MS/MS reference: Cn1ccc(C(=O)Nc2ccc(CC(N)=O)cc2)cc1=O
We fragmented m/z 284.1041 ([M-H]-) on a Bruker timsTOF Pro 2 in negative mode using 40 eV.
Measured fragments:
78.0346(12)
80.0502(100)
107.0505(5)
108.0453(62)
132.0458(14)
163.1130(4)
175.0535(4)
Ion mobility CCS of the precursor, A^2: 186.4
